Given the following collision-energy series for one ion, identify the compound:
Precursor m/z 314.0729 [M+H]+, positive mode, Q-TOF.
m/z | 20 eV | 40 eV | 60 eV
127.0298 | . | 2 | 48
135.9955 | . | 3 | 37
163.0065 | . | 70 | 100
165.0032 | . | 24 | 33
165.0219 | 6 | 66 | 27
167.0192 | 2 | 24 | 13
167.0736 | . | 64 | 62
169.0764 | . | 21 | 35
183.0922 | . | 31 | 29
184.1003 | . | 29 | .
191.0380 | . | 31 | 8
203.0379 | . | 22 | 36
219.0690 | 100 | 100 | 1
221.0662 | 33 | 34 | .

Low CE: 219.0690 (C12H12ClN2+) most intense. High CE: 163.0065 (C8H4ClN2+) most intense.
1. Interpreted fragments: 219.0690 C12H12ClN2+, 203.0379 C11H8ClN2+, 191.0380 C10H8ClN2+, 184.1003 C12H12N2+, 183.0922 C12H11N2+, 169.0764 C11H9N2+, 167.0736 C12H9N+, 165.0219 C8H6ClN2+
2. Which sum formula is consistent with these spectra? C13H16ClN3O2S
3. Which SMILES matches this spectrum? CS(=O)(=O)NC1CCCN(c2c(Cl)cccc2C#N)C1
4. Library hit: N-[1-(2-chloro-6-cyanophenyl)piperidin-3-yl]methanesulfonamide
